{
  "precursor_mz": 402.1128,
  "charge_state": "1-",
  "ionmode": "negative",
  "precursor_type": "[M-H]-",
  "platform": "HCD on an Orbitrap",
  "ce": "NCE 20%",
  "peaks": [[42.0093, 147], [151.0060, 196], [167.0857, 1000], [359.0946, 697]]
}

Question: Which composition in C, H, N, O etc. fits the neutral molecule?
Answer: C22H18ClN5O
Question: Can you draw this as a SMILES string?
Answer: O=C(NCc1nnnn1-c1ccc(Cl)cc1)C(c1ccccc1)c1ccccc1
